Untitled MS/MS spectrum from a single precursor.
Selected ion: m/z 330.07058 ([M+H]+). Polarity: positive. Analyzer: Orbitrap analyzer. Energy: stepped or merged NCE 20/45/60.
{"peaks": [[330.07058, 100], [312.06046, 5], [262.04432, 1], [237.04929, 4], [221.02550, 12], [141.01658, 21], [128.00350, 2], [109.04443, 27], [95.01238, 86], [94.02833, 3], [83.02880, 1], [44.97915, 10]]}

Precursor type [M+H]+; M(neutral) = 330.07058 - 1.0073 = 329.0633 Da.
Candidate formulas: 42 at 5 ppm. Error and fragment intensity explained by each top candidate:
C16H12FN3O2S -0.4 ppm, 100%
C8H16FN5O4S2 +1.6 ppm, 100%
C13H13F2N3O3S -3.8 ppm, 100%
Both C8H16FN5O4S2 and C16H12FN3O2S rationalize the MS/MS pattern to the same extent, and the correct formula is C16H12FN3O2S (-0.4 ppm, RDBE 12).
Peak-by-peak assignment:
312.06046 C16H11FN3OS+, loss of water (H2O)
221.02550 C9H7N3O2S+, loss of C7H6F
141.01658 C7H6FS+, loss of C9H7N3O2
109.04443 C7H6F+, loss of C9H7N3O2S; fluorobenzyl
95.01238 C5H3O2+, loss of C11H10FN3S
44.97915 CHS+, loss of C15H12FN3O2
Interpreted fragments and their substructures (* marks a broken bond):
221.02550 *Sc1ccc(NC(=O)c2ccco2)nn1
141.01658 *SCc1ccccc1F
109.04443 *Cc1ccccc1F
95.01238 *C(=O)c1ccco1
It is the C16H12FN3O2S compound drawn as O=C(Nc1ccc(SCc2ccccc2F)nn1)c1ccco1.
